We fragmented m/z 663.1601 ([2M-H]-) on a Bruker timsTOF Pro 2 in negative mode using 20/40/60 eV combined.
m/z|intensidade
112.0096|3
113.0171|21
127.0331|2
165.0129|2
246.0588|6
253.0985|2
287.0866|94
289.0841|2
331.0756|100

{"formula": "C16H16N2O4S", "precursor_ion": "C32H31N4O8S2-", "smiles": "COc1ccccc1C1CC1C(=O)NCc1nc(C(=O)O)cs1"}
